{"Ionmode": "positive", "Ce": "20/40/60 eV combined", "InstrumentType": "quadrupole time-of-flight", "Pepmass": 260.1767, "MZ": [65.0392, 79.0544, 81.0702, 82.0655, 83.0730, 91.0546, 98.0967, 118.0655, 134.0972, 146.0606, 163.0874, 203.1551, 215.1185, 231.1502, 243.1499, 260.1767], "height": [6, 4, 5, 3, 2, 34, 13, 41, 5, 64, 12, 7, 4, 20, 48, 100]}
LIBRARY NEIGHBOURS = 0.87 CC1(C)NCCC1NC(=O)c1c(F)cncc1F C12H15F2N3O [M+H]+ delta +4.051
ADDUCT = [M+H]+
FORMULA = C15H21N3O
FRAGMENTS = 243.1499 C15H19N2O+; 231.1502 C14H19N2O+; 146.0606 C9H8NO+; 118.0655 C8H8N+; 98.0967 C6H12N+
NEUTRAL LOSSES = H3N (ammonia) to 243.1499
SMILES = CC1(C)NCCC1NC(=O)c1ccnc(C2CC2)c1
